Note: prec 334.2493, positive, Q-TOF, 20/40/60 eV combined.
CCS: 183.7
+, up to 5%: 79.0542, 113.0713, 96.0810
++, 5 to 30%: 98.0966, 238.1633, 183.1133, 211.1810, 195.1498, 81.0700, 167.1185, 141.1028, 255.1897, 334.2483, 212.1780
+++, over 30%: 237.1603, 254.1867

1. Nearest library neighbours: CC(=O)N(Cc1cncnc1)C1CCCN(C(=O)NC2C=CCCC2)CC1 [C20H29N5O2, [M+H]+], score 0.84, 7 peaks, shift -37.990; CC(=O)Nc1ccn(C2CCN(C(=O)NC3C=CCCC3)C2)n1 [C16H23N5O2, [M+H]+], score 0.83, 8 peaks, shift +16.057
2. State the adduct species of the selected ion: [M+H]+
3. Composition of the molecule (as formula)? C19H31N3O2
4. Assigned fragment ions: 254.1867 C13H24N3O2+, 237.1603 C13H21N2O2+, 211.1810 C12H23N2O+, 195.1498 C11H19N2O+, 183.1133 C9H15N2O2+, 167.1185 C9H15N2O+, 98.0966 C6H12N+, 81.0700 C6H9+
5. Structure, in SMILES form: CC(=O)N(C1CCC1)C1CCCN(C(=O)NC2C=CCCC2)CC1
